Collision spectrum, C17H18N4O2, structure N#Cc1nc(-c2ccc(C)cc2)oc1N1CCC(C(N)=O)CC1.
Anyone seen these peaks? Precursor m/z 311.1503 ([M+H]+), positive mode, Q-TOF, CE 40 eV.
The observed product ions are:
266.130/7 = C16H16N3O+
249.103/3 = C16H13N2O+
238.135/17 = C15H16N3+
221.108/4 = C15H13N2+
212.083/4 = C12H10N3O+
184.088/7 = C11H10N3+
183.056/8 = C11H7N2O+
157.075/8 = C10H9N2+
155.061/8 = C10H7N2+
142.053/3 = C9H6N2+
130.066/3 = C9H8N+
121.076/5
119.050/100
112.076/4 = C6H10NO+
91.055/35 = C7H7+
82.066/6 = C5H8N+
Collision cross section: 178.9
